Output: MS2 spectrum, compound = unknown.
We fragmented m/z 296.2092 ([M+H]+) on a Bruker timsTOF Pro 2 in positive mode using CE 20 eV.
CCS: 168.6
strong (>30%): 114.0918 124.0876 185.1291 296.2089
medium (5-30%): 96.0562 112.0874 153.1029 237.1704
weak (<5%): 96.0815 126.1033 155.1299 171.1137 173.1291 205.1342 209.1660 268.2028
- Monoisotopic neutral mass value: 295.2008
- Calculated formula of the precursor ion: C14H26N5O2+
- Calculated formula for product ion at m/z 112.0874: C5H10N3+
- What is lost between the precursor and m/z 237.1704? C2H5NO
- Based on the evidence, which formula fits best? C14H25N5O2
- What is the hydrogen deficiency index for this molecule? 5
- Which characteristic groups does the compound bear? amide, methoxy, tertiary amine, pyrrolidine
- Give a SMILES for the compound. CCn1nnc(C)c1CN1CCCC1(COC)C(=O)NC
